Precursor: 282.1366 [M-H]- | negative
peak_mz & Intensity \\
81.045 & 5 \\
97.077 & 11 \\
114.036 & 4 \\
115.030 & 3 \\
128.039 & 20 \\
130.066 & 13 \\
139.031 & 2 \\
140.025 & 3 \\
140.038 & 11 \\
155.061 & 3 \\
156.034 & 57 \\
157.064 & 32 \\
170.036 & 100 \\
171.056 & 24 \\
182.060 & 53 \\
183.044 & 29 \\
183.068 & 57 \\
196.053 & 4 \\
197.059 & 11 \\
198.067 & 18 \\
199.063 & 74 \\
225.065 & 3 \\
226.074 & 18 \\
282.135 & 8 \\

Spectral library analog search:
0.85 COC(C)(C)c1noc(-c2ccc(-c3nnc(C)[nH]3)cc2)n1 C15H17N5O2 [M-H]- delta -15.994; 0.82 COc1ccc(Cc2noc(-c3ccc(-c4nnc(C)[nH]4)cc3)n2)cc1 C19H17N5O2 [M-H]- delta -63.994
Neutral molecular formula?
C15H17N5O
Peak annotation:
226.074 C11H8N5O-; 182.060 C12H8NO-; 128.039 C8H4N2-
Total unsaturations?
10
Report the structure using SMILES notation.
Cc1nnc(-c2ccc(-c3nc(C(C)(C)C)no3)cc2)[nH]1
Which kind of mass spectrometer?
Bruker timsTOF Pro 2
Collision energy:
40 eV
Collision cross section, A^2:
177.7
